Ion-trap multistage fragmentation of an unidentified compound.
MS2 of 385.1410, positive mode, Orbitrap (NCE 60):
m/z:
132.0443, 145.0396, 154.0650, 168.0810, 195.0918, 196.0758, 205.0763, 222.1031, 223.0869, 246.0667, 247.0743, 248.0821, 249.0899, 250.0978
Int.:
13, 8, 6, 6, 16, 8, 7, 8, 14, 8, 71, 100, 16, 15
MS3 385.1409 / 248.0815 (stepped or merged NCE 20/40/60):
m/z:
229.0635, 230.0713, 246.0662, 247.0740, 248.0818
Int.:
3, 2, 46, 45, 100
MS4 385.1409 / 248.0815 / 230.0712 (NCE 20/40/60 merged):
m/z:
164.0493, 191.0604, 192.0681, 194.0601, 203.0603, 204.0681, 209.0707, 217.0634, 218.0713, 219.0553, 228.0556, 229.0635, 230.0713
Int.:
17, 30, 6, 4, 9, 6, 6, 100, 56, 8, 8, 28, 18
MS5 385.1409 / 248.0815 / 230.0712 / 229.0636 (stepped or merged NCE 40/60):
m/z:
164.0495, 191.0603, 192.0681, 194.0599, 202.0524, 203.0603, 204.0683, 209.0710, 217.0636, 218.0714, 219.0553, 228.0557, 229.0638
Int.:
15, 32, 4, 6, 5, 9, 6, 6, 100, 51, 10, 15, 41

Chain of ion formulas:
C21H17N6O2+, minus C6H7N3O gives C15H10N3O+, minus H2O gives C15H8N3+, minus H gives C15H7N3+
{"adduct": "[M+H]+", "formula": "C21H16N6O2", "smiles": "O=C(Nc1cccc(Cn2nc3ccccn3c2=O)c1)c1ccc2cncn2c1"}
